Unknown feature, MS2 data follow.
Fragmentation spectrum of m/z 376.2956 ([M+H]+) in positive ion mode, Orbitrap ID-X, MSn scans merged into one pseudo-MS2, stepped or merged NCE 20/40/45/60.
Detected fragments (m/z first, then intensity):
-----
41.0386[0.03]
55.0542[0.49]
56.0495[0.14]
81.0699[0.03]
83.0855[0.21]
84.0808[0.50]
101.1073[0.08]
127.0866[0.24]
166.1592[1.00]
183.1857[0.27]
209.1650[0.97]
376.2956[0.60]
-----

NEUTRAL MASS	375.2886
FRAGMENTS	209.1650 C12H21N2O+; 183.1857 C11H23N2+; 166.1592 C11H20N+; 84.0808 C5H10N+; 55.0542 C4H7+
FORMULA	C22H37N3O2
RDBE	6
SMILES	O=C(NC1CCN(C2CCCCC2)CC1)NC1C2CCOC2C12CCCC2
